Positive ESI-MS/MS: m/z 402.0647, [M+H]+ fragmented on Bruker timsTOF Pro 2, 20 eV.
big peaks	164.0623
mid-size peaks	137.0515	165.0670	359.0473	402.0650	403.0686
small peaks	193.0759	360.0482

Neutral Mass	401.0570
Formula	C15H11F4N5O2S
Smiles	Cc1nnnn1-c1ccc(F)c(NS(=O)(=O)c2ccccc2C(F)(F)F)c1
